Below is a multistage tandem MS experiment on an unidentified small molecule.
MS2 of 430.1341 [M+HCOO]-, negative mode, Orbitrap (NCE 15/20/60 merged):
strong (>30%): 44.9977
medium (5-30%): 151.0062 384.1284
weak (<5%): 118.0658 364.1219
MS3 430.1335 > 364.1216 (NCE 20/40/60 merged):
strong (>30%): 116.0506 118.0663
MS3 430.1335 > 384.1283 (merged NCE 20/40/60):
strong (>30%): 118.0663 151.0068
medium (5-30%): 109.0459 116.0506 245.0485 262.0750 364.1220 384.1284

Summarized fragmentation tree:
C22H22ClFN3O3- -(CH3FO2)-> C21H19ClN3O-
C22H22ClFN3O3- -(CH2O2)-> C21H20ClFN3O-
Formula: C21H21ClFN3O
Smiles: N#Cc1cc(Cl)ccc1N1CCC(C(=O)NCCc2ccccc2F)CC1
